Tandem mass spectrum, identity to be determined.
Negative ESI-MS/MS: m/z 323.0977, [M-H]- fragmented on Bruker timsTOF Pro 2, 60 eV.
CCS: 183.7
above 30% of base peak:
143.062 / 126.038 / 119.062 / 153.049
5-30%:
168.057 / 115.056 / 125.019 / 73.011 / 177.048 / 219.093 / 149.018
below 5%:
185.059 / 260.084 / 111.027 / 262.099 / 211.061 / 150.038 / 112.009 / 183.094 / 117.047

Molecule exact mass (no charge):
324.1045
Give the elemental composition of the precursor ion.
C17H15N4OS-
What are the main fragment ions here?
185.059 C10H7N3O-; 168.057 C10H6N3-; 153.049 C7H9N2S-; 149.018 C7H5N2S-; 143.062 C9H7N2-; 126.038 C6H8NS-; 125.019 C5H5N2S-
Which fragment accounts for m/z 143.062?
C9H7N2-
Proposed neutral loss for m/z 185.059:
C7H8NS
What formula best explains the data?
C17H16N4OS
Note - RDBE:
12
What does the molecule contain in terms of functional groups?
amide, benzene ring, pyrazole, thiazole
Candidate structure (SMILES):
O=C(Nc1nc2c(s1)CCCC2)c1cc(-c2ccccc2)[nH]n1
